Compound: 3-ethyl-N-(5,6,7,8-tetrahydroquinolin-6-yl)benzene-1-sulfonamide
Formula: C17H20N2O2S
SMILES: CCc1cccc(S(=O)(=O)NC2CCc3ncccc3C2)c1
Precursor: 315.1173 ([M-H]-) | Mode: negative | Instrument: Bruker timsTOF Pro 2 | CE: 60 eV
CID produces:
63.9632 83 O2S-
78.9732 275 HNO2S-
79.9812 337 H2NO2S-
105.0585 338 C7H7N-
105.0709 68 C8H9-
106.0425 100
120.0816 999 C8H10N-
121.0655 155
169.0196 81 C7H7NO2S-
169.0322 200 C8H9O2S-
184.0438 346 C8H10NO2S-
